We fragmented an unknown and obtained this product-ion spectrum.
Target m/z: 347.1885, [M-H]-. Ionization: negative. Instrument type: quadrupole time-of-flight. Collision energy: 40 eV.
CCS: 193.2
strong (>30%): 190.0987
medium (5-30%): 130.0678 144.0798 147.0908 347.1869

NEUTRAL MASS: 348.1950
PRECURSOR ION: C21H23N4O-
FRAGMENTS: 190.0987 C10H12N3O-, 147.0908 C9H11N2-, 144.0798 C10H10N-, 130.0678 C9H8N-
FORMULA: C21H24N4O
RDBE: 12
GROUPS: amide; benzene ring; pyridine; indole
SMILES: c1cc(C(=O)NCCc2c[nH]c3cccc(C)c23)cnc1NCC1CC1
